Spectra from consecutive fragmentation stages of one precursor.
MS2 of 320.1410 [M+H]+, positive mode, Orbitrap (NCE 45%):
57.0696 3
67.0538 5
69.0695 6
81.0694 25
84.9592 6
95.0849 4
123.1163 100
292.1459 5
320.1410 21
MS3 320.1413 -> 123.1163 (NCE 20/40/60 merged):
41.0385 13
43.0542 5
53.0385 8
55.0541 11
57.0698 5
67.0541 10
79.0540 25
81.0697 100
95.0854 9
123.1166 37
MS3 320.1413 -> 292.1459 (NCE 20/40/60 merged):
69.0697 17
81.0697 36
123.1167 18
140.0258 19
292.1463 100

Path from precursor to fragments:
C18H23ClNO2+ -(C9H8ClNO2)-> C9H15+
C18H23ClNO2+ -(CO)-> C17H23ClNO+
FORMULA: C18H22ClNO2
SMILES: Cc1ccc(NC(=O)C23CCC(C)(C(=O)C2)C3(C)C)cc1Cl
